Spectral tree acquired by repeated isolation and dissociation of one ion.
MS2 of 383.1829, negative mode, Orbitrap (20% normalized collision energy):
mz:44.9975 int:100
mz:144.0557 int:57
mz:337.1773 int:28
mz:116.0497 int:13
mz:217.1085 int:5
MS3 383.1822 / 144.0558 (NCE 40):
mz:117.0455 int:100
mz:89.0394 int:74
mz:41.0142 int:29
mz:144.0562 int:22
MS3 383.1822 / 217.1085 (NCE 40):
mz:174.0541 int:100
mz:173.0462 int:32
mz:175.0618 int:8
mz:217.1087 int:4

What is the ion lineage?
C19H23N6O3-, minus C11H17N3O3 gives C8H6N3-
C19H23N6O3-, minus C8H10N2O2 gives C11H13N4O-
{"adduct": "[M+HCOO]-", "formula": "C18H22N6O", "smiles": "Cc1c(C(=O)NCCn2cc(-c3ccccc3)nn2)cnn1C(C)C"}
